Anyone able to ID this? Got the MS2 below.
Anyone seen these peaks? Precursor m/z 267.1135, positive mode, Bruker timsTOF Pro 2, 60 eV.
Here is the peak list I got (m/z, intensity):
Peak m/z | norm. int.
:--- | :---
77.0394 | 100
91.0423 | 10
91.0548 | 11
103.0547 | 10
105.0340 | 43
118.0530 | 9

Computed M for [M+H]+: 267.1135 - 1.0073 = 266.1062
19 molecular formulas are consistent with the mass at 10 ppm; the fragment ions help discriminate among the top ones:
C9H14N8S 0.0 ppm, 100%
C13H15FN2O3 -1.7 ppm, 100%
C16H14N2O2 +2.6 ppm, 100%
C11H15ClN6 +5.8 ppm, 100%
C9H11FN8O +8.4 ppm, 100%
Both C16H14N2O2 and C9H14N8S annotate the same product ions, yet the formula is C16H14N2O2 (+2.6 ppm, RDBE 11).
Consistent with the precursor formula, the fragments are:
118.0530 C7H6N2+, loss of C9H9O2
105.0340 C7H5O+, loss of C9H10N2O
103.0547 C8H7+, loss of C8H8N2O2
91.0548 C7H7+, loss of C9H8N2O2
77.0394 C6H5+, loss of C10H10N2O2; phenyl
Observed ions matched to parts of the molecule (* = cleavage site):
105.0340 *Oc1cccc(C)c1
91.0548 *c1cccc(C)c1
77.0394 *c1ccccc1
Compound: Cc1cccc(OCc2nnc(-c3ccccc3)o2)c1; Formula: C16H14N2O2
